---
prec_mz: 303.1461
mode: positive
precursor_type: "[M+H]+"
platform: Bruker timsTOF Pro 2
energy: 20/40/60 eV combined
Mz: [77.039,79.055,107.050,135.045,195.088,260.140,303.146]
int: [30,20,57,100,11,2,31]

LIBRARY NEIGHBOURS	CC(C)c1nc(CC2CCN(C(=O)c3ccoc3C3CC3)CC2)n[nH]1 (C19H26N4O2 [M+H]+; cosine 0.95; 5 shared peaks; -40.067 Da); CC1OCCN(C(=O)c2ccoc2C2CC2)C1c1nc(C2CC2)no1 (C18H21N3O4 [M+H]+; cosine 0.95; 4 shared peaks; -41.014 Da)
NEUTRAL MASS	302.1379
FORMULA	C15H18N4O3
FRAGMENTS	135.045 C8H7O2+; 107.050 C7H7O+; 77.039 C6H5+
SMILES	Nc1nnc(C2CCCN(C(=O)c3ccoc3C3CC3)C2)o1
